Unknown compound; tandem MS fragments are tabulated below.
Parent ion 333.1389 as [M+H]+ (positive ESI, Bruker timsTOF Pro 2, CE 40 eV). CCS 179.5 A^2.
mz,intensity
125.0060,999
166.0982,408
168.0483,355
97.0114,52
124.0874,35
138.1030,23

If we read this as [M+H]+, the neutral should be 333.1389 - 1.0073 = 332.1316 Da.
Of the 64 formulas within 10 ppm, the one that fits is C16H20N4O2S (+2.8 ppm, RDBE 9).
Product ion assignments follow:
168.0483 C8H10NOS+, loss of C8H11N3O
166.0982 C8H12N3O+, loss of C8H9NOS
125.0060 C6H5OS+, loss of C10H16N4O
124.0874 C6H10N3+, loss of C10H11NO2S
97.0114 C5H5S+, loss of C11H16N4O2
Substructures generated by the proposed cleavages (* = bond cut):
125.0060 *C(=O)c1cscc1C
124.0874 *c1ccnc(N(C)C)n1
97.0114 *c1cscc1C
It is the C16H20N4O2S compound drawn as Cc1cscc1C(=O)N1CCOC(c2ccnc(N(C)C)n2)C1.
